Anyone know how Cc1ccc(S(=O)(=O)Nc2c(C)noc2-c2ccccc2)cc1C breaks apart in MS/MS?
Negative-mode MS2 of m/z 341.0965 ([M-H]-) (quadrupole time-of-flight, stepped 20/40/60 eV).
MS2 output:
medium [5-30%]: 63.9629 [O2S-]	105.0714 [C8H9-]	341.0982 [C18H17N2O3S-]
tall [30-100%]: 169.0328 [C8H9O2S-]
